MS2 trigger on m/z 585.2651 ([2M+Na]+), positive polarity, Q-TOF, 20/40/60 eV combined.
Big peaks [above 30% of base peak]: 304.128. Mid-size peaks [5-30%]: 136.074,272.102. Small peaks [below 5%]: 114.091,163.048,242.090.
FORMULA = C13H19N3O4
SMILES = n1c(C)c(C(=O)N2CCCC2(COC)C(=O)O)cn1C
